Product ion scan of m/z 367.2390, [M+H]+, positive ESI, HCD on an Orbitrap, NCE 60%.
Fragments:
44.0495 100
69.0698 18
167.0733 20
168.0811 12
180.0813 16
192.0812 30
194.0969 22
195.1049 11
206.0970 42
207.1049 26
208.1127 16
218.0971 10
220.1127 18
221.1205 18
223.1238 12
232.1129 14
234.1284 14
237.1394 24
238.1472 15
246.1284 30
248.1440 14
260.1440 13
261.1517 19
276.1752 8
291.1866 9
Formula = C23H30N2O2
Rdbe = 10
Np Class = Alkaloids / Tryptophan alkaloids
Groups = ester; tertiary amine; benzene ring; indole; piperidine
Smiles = C=CC(C)(C)c1[nH]c2cccc3c2c1CC1C3C(OC(C)=O)C(C)CN1C
Name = Fumigaclavine C
Reported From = Aspergillus fumigatus, Aspergillus sydowii
